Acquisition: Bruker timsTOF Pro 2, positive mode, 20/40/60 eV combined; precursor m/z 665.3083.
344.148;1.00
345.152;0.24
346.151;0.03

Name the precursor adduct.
[2M+Na]+
If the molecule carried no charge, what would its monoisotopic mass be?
321.1590
Formula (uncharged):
C18H19N5O
Assigned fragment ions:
344.148 C18H19N5NaO+
